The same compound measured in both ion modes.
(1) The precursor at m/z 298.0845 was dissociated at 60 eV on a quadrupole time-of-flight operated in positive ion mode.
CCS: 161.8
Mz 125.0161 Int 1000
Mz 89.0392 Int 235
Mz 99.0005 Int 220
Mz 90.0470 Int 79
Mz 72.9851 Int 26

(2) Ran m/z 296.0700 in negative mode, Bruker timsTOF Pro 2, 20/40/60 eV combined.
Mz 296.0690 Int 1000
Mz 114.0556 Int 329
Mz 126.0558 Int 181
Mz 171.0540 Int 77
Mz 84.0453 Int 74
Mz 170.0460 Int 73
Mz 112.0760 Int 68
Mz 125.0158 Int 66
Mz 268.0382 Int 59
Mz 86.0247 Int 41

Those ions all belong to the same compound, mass 297.0772 from 298.0845 as [M+H]+, 297.0773 from 296.0700 as [M-H]-.
Question: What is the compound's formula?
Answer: C14H16ClNO4
Question: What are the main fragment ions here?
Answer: from the [M+H]+ precursor, 125.0161 C7H6Cl+, 90.0470 C7H6+, 89.0392 C7H5+
Question: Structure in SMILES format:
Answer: O=C(COCc1ccccc1Cl)NC1(C(=O)O)CCC1
